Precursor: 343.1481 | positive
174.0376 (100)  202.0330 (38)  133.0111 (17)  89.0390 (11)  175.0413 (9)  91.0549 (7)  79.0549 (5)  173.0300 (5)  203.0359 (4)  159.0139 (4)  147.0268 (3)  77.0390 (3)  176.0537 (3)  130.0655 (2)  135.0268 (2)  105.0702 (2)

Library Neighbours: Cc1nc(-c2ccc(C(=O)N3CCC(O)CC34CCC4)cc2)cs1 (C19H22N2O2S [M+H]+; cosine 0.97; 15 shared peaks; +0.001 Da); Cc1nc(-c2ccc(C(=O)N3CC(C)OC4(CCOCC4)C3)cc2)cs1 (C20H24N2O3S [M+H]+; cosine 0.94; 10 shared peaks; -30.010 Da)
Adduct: [M+H]+
Candidate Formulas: C19H22N2O2S (+1.8 ppm), C11H21ClF2N6O2 (+7.5 ppm), C11H20F6N2O3 (+8.8 ppm); 65 CHNOPSFCl formulas within 10 ppm
Formula: C19H22N2O2S
Fragments: 202.0330 C11H8NOS+, 174.0376 C10H8NS+, 173.0300 C10H7NS+, 159.0139 C9H5NS+, 91.0549 C7H7+, 89.0390 C7H5+, 79.0549 C6H7+, 77.0390 C6H5+
Diagnostic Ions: 77.0390 = phenyl
Name: {2-[4-(2-methyl-1,3-thiazol-4-yl)benzoyl]-2-azabicyclo[2.2.2]octan-6-yl}methanol
Smiles: Cc1nc(-c2ccc(C(=O)N3CC4CCC3C(CO)C4)cc2)cs1
Instrument: Bruker timsTOF Pro 2
Collision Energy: 60 eV
Ccs: 186.3
